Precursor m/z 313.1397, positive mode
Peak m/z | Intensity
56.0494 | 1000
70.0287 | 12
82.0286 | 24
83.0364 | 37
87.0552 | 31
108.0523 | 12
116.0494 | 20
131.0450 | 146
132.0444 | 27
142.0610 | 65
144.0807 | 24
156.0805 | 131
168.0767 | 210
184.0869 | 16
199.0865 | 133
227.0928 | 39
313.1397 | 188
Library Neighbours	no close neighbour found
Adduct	[M+H]+
Formula	C15H16N6O2
Rdbe	11
Groups	imide; urea; benzene ring
Smiles	n1nc(-c2ccccc2)cn1C1CN(C(=O)N2CCNC2=O)C1
Instrument	Orbitrap ID-X
Collision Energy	20% (normalized)
